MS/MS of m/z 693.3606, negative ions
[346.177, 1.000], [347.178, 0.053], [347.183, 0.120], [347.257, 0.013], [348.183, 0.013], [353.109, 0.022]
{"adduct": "[2M-H]-", "formula": "C18H25N3O4", "fragments": "346.177 C18H24N3O4-", "instrument": "Bruker timsTOF Pro 2", "collision_energy": "20 eV", "ccs": "256.0"}
